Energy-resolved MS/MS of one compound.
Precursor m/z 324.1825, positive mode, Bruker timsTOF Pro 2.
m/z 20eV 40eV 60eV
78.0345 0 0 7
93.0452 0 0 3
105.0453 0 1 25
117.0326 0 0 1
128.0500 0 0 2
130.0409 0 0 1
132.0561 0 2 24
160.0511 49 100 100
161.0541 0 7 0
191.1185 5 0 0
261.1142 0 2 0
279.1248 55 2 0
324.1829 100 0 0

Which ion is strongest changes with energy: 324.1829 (C18H22N5O+) at the low end, 160.0511 (C8H6N3O+) at the high end.
Q: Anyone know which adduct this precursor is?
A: [M+H]+
Q: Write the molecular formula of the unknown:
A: C18H21N5O
Q: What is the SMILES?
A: Cc1ccn2ncc(C(=O)Nc3ccccc3CCN(C)C)c2n1
